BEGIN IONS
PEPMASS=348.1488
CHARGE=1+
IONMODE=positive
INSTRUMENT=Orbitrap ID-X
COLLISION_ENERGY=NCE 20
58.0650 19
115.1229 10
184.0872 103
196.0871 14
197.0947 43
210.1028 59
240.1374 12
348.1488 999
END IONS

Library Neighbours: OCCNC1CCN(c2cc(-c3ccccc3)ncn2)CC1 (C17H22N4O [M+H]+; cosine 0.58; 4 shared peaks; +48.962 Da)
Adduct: [M+H]+
Formula: C16H21N5O2S
Fragments: 210.1028 C13H12N3+; 197.0947 C12H11N3+; 184.0872 C11H10N3+
Groups: sulfonamide; benzene ring
Smiles: CN(C)S(=O)(=O)N(C)C1CN(c2ccc(-c3ccccc3)nn2)C1
